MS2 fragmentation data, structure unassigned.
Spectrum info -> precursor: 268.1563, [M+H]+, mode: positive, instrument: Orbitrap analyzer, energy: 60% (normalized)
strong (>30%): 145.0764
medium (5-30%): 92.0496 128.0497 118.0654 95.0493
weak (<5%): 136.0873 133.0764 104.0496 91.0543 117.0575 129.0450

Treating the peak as [M+H]+ leaves a neutral of 268.1563 - 1.0073 = 267.1490 Da.
6 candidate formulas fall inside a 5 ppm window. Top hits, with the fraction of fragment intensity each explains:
C12H26FNS2 -0.2 ppm, 0%
C12H18FN5O -1.9 ppm, 94%
C15H17N5 +2.4 ppm, 96%
C11H22FNO5 +3.1 ppm, 0%
C14H22ClN3 -4.5 ppm, 21%
C15H17N5 accounts for the largest share of fragment intensity and is selected (+2.4 ppm, RDBE 10).
Breaking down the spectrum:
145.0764 C9H9N2+, loss of C6H9N3
136.0873 C7H10N3+, loss of C8H8N2
133.0764 C8H9N2+, loss of C7H9N3
128.0497 C9H6N+, loss of C6H12N4
92.0496 C6H6N+, loss of C9H12N4
Observed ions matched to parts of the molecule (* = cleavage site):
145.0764 *Cc1nc2ccccc2n1C
136.0873 *CNc1nc(C)cc(C)n1
133.0764 *c1nc2ccccc2n1C
Answer: C15H17N5, Cc1cc(C)nc(NCc2nc3ccccc3n2C)n1
